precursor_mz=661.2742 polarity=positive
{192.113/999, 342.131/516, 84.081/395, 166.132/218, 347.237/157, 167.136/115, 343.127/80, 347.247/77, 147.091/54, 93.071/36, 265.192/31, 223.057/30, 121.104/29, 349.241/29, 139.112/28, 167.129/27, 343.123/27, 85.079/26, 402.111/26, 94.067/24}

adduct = [2M+Na]+
neutral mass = 319.1420
formula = C17H21NO5
precursor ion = C34H42N2NaO10+
groups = carboxylic acid; amide; benzene ring
smiles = C=C1CCN(C(=O)c2ccc(OCC(=O)O)c(OCC)c2)CC1
instrument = Bruker timsTOF Pro 2
collision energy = 60 eV
ccs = 260.4
